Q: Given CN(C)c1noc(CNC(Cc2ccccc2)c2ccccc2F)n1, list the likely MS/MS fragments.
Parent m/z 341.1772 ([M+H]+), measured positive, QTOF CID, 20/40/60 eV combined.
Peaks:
strong (>30%): 179.0861 [C14H11+] 199.0925 [C14H12F+]
medium (5-30%): 103.0549 121.0457 [C8H6F+] 143.0937 [C5H11N4O+] 178.0784 [C9H9FN3+] 183.0612 184.0687
CCS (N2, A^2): 179.1
